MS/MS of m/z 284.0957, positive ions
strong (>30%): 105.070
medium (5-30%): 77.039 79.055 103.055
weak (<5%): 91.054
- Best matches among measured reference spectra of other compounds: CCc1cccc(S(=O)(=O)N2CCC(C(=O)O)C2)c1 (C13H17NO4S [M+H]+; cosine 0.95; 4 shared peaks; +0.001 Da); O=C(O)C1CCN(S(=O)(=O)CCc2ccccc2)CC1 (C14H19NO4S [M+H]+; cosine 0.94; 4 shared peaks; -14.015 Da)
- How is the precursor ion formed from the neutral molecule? [M+H]+
- neutral_monoisotopic_mass: 283.0878
- Formulas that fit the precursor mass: C13H15ClFN3O (-1.2 ppm), C13H17NO4S (+2.1 ppm), C11H14FN5OS (-6.7 ppm), C9H10F5N5 (+9.8 ppm); 27 CHNOPSFCl formulas within 10 ppm
- Neutral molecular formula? C13H17NO4S
- Parent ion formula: C13H18NO4S+
- Key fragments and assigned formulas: 105.070 C8H9+, 103.055 C8H7+, 79.055 C6H7+
- Are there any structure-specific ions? 91.054 = benzyl/tropylium; 77.039 = phenyl
- Common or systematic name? 2-[N-(prop-2-en-1-yl)-2-ethylbenzenesulfonamido]acetic acid
- SMILES: C=CCN(CC(=O)O)S(=O)(=O)c1ccccc1CC
- MS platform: Bruker timsTOF Pro 2
- Energy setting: 40 eV
- Collision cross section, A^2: 154.8
